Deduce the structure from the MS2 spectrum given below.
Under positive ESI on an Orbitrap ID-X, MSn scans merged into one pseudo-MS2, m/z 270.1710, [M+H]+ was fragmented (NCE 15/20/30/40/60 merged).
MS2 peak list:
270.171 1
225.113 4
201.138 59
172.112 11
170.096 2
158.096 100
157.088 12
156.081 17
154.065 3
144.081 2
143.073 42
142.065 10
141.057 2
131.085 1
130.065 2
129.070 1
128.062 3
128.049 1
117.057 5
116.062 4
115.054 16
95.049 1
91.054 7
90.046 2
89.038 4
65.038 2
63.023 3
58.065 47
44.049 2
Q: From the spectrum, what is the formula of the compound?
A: C15H19N5
Q: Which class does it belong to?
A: Organoheterocyclic compounds > Indoles and derivatives > Tryptamines and derivatives
Q: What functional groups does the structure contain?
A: tertiary amine, benzene ring, indole
Q: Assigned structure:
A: CN(C)CCc1c[nH]c2ccc(Cn3cncn3)cc12
Q: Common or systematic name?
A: rizatriptan
